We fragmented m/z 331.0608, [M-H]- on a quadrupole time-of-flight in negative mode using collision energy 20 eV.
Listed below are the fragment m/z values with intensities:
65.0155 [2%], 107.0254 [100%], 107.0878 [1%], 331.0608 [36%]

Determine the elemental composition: C15H13ClN4O3. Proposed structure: Cc1cc(Cl)ccc1NC(=O)c1nn(C)c(=O)c2noc(C)c12.
